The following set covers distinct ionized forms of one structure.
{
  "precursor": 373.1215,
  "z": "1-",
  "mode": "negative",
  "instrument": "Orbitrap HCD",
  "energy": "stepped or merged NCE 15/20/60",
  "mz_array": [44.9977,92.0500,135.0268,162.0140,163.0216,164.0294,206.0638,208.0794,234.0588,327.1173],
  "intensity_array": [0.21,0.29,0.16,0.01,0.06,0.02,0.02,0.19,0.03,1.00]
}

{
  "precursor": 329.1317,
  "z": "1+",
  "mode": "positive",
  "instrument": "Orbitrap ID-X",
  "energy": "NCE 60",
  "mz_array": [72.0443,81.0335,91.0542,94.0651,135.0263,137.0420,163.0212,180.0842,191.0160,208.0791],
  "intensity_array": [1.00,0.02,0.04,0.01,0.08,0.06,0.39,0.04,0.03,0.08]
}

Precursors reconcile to 328.1233 from 373.1215 as [M+HCOO]-; 328.1244 from 329.1317 as [M+H]+.
Q: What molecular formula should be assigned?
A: C18H20N2O2S
Q: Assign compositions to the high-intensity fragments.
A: from the [M+HCOO]- precursor, 327.1173 C18H19N2O2S-, 208.0794 C11H14NOS-, 163.0216 C9H7OS-, 135.0268 C8H7S-, 92.0500 C6H6N-
Q: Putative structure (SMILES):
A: c1ccccc1NC(=O)C1CCc2sc(C(=O)N(C)C)cc2C1
Q: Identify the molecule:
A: N2,N2-DIMETHYL-N5-PHENYL-4,5,6,7-TETRAHYDRO-1-BENZOTHIOPHENE-2,5-DICARBOXAMIDE
